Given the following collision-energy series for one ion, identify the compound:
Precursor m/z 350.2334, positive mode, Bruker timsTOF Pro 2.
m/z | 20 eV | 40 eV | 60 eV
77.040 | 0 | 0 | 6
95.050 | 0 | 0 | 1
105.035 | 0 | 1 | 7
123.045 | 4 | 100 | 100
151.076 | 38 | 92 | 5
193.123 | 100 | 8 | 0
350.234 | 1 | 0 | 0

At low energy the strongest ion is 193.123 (C12H17O2+), but at high energy 123.045 (C7H7O2+) outgrows it.
- PRECURSOR_TYPE: [M+H]+
- Which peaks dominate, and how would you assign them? 193.123 C12H17O2+; 151.076 C9H11O2+; 123.045 C7H7O2+
- Deduce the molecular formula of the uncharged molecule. C20H31NO4
- Proposed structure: CCCOc1ccc(CN2CCOC3(CCOCC3)C2)cc1OCC
